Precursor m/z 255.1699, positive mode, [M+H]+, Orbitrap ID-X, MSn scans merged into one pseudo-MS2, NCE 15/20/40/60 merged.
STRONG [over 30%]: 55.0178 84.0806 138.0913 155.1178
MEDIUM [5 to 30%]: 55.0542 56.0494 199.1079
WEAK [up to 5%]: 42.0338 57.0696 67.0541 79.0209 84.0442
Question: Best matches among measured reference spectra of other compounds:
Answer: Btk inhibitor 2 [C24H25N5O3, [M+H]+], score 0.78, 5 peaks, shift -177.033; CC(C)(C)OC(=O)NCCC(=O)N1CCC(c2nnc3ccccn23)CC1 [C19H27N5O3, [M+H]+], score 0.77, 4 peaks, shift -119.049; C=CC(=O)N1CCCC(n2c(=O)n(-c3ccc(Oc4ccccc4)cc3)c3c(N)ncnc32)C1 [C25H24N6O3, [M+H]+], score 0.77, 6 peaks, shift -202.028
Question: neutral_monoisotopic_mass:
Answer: 254.1630
Question: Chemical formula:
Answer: C13H22N2O3
Question: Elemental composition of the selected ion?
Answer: C13H23N2O3+
Question: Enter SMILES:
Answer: C(=O)(C=C)N1CCCC(NC(=O)OC(C)(C)C)C1
